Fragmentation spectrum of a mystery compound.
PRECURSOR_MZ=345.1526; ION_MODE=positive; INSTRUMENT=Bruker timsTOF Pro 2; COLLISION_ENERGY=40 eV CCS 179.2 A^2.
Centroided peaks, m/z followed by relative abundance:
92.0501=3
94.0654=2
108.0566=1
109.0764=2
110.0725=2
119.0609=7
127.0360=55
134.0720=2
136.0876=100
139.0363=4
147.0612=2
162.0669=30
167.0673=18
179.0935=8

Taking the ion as [M+H]+, the neutral mass is 345.1526 - 1.0073 = 344.1453 Da.
The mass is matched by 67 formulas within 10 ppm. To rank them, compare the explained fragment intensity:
C18H18F2N4O +1.3 ppm, 99%
C15H19F3N4O2 -2.0 ppm, 99%
C13H24N6OS2 +0.1 ppm, 90%
C11H15F3N10 +5.8 ppm, 82%
C8H16F4N10O +2.5 ppm, 78%
Candidates C18H18F2N4O and C15H19F3N4O2 share identical fragment coverage; final call C18H18F2N4O (+1.3 ppm, RDBE 11).
Annotated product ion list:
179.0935 C8H11N4O+, loss of C10H8F2
167.0673 C10H9F2+, loss of C8H10N4O
162.0669 C8H8N3O+, loss of C10H11F2N
139.0363 C8H5F2+, loss of C10H14N4O
127.0360 C7H5F2+, loss of C11H14N4O
119.0609 C7H7N2+, loss of C11H12F2N2O
Identified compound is 1-(6-cyclopropylpyridazin-3-yl)-3-[1-(2,6-difluorophenyl)cyclobutyl]urea; C18H18F2N4O; Fc1cccc(F)c1C1(NC(=O)Nc2ccc(C3CC3)nn2)CCC1
